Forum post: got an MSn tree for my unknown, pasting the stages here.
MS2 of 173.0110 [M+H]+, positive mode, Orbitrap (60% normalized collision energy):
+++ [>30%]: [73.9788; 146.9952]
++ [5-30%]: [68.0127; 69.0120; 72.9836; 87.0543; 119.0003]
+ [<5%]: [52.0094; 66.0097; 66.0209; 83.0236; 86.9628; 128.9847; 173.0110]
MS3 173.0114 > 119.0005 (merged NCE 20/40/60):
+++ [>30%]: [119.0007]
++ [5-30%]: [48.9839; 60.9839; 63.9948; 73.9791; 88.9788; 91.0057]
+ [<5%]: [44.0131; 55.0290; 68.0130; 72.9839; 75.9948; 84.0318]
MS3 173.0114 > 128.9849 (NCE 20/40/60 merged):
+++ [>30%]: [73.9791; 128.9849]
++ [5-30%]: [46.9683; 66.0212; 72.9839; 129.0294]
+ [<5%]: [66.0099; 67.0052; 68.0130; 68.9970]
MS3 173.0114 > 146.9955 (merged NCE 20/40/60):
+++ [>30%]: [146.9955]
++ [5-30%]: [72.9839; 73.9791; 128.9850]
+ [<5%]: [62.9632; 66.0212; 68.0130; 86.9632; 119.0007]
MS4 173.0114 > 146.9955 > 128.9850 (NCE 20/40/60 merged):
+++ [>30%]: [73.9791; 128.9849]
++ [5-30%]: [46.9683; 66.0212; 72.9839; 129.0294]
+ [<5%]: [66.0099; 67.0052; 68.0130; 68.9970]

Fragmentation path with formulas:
C6H6ClN2O2+ -(C3H2O)-> C3H4ClN2O+
C6H6ClN2O2+ -(C2H4O)-> C4H2ClN2O+
C6H6ClN2O2+ -(C2H2)-> C4H4ClN2O2+ -(H2O)-> C4H2ClN2O+
Formula: C6H5ClN2O2
Name: 3-Chloro-6,7-dihydro-[1,4]dioxino[2,3-c]pyridazine
Smiles: Clc1cc2c(nn1)OCCO2
